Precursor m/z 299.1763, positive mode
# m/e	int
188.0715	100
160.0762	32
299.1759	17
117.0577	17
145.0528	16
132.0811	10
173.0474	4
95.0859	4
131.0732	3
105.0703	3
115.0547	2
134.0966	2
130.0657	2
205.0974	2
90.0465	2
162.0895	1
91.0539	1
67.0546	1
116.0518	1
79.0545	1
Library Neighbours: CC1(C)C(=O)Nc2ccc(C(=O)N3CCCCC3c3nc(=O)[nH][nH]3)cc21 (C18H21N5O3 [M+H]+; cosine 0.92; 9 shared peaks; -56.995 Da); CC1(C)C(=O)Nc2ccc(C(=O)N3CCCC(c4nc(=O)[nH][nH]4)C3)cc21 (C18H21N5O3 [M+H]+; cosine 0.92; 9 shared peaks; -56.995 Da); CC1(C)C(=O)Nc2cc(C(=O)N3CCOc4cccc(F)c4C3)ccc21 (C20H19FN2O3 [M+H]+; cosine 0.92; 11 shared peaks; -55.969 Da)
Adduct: [M+H]+
Formula: C18H22N2O2
Precursor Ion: C18H23N2O2+
Fragments: 188.0715 C11H10NO2+, 160.0762 C10H10NO+, 117.0577 C8H7N+
Rdbe: 9
Smiles: CC1(C)C(=O)Nc2cc(C(=O)NCC3(C4CC4)CC3)ccc21
Instrument: Bruker timsTOF Pro 2
Collision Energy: 20/40/60 eV combined
Ccs: 178.0
